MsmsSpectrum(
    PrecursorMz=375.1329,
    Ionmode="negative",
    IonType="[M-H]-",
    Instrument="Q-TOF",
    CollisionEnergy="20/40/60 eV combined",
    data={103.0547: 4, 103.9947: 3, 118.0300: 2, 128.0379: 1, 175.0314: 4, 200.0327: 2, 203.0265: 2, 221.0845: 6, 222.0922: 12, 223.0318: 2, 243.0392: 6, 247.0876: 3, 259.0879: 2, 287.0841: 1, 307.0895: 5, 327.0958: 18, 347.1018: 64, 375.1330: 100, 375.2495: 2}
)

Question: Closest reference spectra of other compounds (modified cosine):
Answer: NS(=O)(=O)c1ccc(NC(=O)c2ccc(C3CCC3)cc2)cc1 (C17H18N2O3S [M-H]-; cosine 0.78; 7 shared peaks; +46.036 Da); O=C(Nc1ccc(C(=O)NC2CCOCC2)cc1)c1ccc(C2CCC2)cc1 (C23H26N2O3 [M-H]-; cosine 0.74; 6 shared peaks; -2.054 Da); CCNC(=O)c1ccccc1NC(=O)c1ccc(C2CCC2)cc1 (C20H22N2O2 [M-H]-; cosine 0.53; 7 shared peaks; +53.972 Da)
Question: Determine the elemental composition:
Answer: C20H19F3N2O2
Question: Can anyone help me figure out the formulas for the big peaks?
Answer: 347.1018 C18H14F3N2O2-; 327.0958 C18H13F2N2O2-; 222.0922 C15H12NO-
Question: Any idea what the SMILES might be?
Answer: O=C(NCC(F)(F)F)c1ccc(NC(=O)c2ccc(C3CCC3)cc2)cc1
